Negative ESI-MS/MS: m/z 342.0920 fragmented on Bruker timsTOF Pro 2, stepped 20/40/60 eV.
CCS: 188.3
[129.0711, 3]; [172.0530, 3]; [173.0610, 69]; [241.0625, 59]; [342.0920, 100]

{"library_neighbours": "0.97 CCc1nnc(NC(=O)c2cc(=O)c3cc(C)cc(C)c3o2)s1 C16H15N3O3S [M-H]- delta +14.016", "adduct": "[M-H]-", "candidate_formulas": "C17H17N3O3S (+0.6 ppm), C25H13NO (-1.3 ppm), C10H14FN9O2S (+5.1 ppm); 76 CHNOPSFCl formulas within 10 ppm", "formula": "C17H17N3O3S", "fragments": "173.0610 C11H9O2-; 129.0711 C10H9-", "smiles": "C(C)Cc1nnc(NC(=O)c2cc(=O)c3cc(C)cc(C)c3o2)s1"}
